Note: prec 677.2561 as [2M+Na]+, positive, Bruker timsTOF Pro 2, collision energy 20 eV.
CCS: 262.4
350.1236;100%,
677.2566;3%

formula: C16H17N5O3
precursor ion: C32H34N10NaO6+
fragments: 350.1236 C16H17N5NaO3+
